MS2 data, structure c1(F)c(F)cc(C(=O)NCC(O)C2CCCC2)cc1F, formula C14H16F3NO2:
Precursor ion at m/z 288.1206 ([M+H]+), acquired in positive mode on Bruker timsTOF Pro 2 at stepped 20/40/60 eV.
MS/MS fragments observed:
strong (>30%): 95.0859 131.0108 159.0068
medium (5-30%): 67.0548 81.0138 176.0325 188.0322 270.1098
weak (<5%): 93.0707
